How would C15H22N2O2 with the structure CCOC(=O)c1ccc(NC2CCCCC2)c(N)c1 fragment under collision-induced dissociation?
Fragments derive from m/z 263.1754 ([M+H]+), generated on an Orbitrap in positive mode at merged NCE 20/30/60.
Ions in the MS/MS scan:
above 30% of base peak | 55.0541 [C4H7+]; 153.0658 [C7H9N2O2+]; 181.0973 [C9H13N2O2+]
5-30% | 83.0854 [C6H11+]; 92.0493 [C6H6N+]; 108.0681 [C6H8N2+]; 109.0759 [C6H9N2+]; 135.0553 [C7H7N2O+]; 263.1758 [C15H23N2O2+]
below 5% | 107.0602 [C6H7N2+]
